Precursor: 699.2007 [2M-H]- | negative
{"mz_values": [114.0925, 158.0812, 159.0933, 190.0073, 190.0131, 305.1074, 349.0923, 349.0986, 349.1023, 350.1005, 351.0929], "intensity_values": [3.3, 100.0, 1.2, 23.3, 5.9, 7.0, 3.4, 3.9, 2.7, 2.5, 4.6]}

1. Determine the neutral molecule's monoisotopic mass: 350.1033
2. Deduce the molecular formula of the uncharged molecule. C17H19ClN2O4
3. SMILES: O=C(Cc1c[nH]c2ccc(Cl)cc12)NC(C(=O)O)C1CCCOC1
4. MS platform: Bruker timsTOF Pro 2
5. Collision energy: 60 eV
6. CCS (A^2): 252.1
